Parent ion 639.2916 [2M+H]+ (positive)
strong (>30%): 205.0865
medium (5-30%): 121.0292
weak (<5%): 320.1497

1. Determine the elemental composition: C17H21NO5
2. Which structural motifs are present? carboxylic acid; amide; benzene ring; pyrrolidine
3. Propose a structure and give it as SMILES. O=C(O)C1CCCN1C(=O)c1cccc(OCC2CCCO2)c1
4. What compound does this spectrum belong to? 1-{3-[(oxolan-2-yl)methoxy]benzoyl}pyrrolidine-2-carboxylic acid
5. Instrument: Bruker timsTOF Pro 2
6. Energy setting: 60 eV
7. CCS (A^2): 246.2
